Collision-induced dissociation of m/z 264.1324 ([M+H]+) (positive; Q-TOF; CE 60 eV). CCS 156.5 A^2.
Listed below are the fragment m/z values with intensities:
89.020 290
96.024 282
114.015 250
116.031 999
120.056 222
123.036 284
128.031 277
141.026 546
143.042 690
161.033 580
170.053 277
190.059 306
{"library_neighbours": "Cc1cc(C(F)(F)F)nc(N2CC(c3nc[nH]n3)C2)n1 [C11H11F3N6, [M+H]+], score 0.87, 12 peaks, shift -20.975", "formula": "C11H16F3N3O", "fragments": "190.059 C7H7F3N3+, 161.033 C6H4F3N2+, 143.042 C6H5F2N2+, 141.026 C6H3F2N2+, 128.031 C6H4F2N+", "groups": "alcohol, pyrimidine, trifluoromethyl", "smiles": "CCCC(O)CNc1nc(C)cc(C(F)(F)F)n1", "name": "1-{[4-methyl-6-(trifluoromethyl)pyrimidin-2-yl]amino}pentan-2-ol"}
